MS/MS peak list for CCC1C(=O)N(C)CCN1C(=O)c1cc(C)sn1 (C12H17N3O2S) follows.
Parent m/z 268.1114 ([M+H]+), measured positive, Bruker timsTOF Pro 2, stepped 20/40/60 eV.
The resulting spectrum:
# Major, above 30% of base peak
126.0019 [C5H4NOS+], 183.0599 [C8H11N2OS+]
# Moderate, 5-30%
98.0066 [C4H4NS+], 125.0178 [C5H5N2S+], 169.0436 [C7H9N2OS+], 240.1176 [C11H18N3OS+], 268.1128 [C12H18N3O2S+]
# Minor, below 5%
70.9960, 126.0923 [C7H12NO+], 182.0752 [C8H12N3S+]
CCS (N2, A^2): 159.1
